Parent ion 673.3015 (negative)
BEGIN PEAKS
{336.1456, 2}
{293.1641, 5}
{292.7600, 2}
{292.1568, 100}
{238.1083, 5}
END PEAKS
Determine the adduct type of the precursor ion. [2M-H]-. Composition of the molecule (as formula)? C18H19N5O2. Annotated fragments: 292.1568 C17H18N5-. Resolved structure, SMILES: n1cc(C=Cc2cc(C(=O)O)c3c(C)nn(C)c3n2)cn1C1CCC1. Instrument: Bruker timsTOF Pro 2. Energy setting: 60 eV. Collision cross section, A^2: 263.9.
